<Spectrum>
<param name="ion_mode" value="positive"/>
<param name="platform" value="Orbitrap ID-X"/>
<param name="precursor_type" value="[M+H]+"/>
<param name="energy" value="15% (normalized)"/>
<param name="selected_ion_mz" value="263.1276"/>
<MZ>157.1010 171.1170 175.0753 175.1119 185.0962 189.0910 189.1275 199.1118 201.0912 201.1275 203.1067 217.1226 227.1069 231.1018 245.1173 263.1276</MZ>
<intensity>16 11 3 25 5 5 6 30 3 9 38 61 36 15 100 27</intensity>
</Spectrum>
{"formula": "C15H18O4", "groups": "lactone", "smiles": "C=C1C(=O)OC2C1CCC(C)=C1CCC(=O)OC12C", "name": "Psilostachyin B"}
